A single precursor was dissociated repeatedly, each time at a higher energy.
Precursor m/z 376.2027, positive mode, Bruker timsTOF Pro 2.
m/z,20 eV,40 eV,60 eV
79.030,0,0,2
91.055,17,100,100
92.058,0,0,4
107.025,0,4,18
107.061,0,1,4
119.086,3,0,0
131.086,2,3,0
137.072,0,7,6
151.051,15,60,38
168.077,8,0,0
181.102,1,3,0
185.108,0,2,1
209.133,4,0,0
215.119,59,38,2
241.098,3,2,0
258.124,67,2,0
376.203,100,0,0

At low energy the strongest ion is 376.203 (C23H26N3O2+), but at high energy 91.055 (C7H7+) outgrows it.
Adduct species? [M+H]+
What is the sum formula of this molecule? C23H25N3O2
Report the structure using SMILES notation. CC(Cc1ccccc1)N(Cc1ccccc1)C(=O)c1cn2c(n1)COCC2
